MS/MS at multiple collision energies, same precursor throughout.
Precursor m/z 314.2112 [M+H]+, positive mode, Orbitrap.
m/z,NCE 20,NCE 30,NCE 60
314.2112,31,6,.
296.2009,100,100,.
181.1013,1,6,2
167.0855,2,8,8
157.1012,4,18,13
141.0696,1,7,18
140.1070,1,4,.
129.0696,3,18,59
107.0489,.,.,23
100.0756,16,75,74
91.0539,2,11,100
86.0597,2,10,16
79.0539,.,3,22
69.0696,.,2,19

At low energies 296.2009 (C20H26NO+) dominates the spectrum; 91.0539 (C7H7+) does so at high energies.
Q: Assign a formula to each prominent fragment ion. 296.2009 C20H26NO+, 157.1012 C12H13+, 141.0696 C11H9+, 129.0696 C10H9+, 107.0489 C7H7O+, 100.0756 C5H10NO+, 91.0539 C7H7+, 86.0597 C4H8NO+. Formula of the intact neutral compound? C20H27NO2. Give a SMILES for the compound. OC(CC#CCN1CCOCC1)(c1ccccc1)C1CCCC1. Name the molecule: 1-cyclopentyl-5-(morpholin-4-yl)-1-phenylpent-3-yn-1-ol.
